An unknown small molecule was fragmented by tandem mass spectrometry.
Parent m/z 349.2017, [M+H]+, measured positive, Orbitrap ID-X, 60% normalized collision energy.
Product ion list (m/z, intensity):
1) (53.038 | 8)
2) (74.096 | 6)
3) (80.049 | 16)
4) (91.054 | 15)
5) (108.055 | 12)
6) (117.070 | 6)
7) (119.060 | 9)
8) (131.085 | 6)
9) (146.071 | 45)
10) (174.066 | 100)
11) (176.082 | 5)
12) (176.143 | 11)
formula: C21H24N4O
smiles: C1(c2ccccc2)CCCN(C(=O)c2c(C)nc3ccnn3c2C)CC1
